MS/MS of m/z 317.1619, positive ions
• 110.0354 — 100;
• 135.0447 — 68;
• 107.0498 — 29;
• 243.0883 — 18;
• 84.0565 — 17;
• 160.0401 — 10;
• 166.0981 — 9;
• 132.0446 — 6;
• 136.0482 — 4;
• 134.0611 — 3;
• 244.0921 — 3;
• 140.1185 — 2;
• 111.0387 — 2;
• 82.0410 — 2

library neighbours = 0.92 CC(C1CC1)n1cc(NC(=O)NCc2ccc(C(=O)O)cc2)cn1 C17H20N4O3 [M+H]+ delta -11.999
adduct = [M+H]+
formula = C16H20N4O3
name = 4-[({[1-(2-methylpropyl)-1H-pyrazol-4-yl]carbamoyl}amino)methyl]benzoic acid
smiles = c1(NC(=O)NCc2ccc(C(=O)O)cc2)cnn(CC(C)C)c1
instrument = Bruker timsTOF Pro 2
collision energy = 40 eV
ccs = 185.8
